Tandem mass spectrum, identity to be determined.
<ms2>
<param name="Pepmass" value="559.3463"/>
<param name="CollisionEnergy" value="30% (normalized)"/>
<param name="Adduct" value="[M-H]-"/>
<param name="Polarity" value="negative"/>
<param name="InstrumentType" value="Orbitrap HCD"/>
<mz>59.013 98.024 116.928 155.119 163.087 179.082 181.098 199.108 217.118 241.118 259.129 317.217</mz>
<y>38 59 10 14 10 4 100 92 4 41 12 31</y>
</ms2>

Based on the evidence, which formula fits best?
C25H48N6O8
Name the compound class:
Carboxylic acids and derivatives / Carboxylic acid derivatives
List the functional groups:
amide; primary amine
Structure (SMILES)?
CC(=O)N(O)CCCCCNC(=O)CCC(=O)N(O)CCCCCNC(=O)CCC(=O)N(O)CCCCCN
Name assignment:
deferoxamine
